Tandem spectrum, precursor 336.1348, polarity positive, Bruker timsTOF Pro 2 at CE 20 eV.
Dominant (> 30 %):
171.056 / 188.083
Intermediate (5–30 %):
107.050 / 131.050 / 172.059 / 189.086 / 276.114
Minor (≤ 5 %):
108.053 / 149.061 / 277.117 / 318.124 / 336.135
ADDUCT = [M+H]+
CANDIDATE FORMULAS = C19H17N3O3 (+1.6 ppm), C16H24ClF2NS (-3.2 ppm), C10H24Cl2FN5O2 (-4.7 ppm), C19H20ClF2N (+6.8 ppm), C12H22N3O6P (+8.7 ppm); 58 CHNOPSFCl formulas within 10 ppm
FORMULA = C19H17N3O3
FRAGMENTS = 276.114 C17H14N3O+, 188.083 C10H10N3O+, 171.056 C10H7N2O+
NAME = 3-phenyl-3-[(1-phenyl-1H-pyrazol-3-yl)formamido]propanoic acid
SMILES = O=C(O)CC(NC(=O)c1ccn(-c2ccccc2)n1)c1ccccc1
